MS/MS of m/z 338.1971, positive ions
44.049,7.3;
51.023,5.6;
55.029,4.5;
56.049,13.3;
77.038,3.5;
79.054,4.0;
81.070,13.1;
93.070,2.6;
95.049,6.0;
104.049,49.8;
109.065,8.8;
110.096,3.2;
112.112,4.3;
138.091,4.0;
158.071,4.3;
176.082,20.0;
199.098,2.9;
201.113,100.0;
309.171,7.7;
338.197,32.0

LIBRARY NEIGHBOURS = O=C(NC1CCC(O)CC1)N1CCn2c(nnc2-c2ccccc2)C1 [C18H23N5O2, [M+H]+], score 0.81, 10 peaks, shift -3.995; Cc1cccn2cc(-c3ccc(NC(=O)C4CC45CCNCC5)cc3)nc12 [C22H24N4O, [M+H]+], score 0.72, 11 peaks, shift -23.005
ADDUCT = [M+H]+
CANDIDATE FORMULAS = C15H28FNO6 (-0.7 ppm), C11H24F5N5O (-0.8 ppm), C19H23N5O (-1.3 ppm), C18H27NO5 (+2.7 ppm), C16H32FNOS2 (-3.3 ppm); 11 CHNOPSFCl formulas within 5 ppm
FORMULA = C19H23N5O
SMILES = O=C(C1CC12CCNCC2)N1CCn2c(nnc2-c2ccccc2)C1
INSTRUMENT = Orbitrap ID-X, MSn scans merged into one pseudo-MS2
COLLISION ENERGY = stepped or merged NCE 20/40/45/60
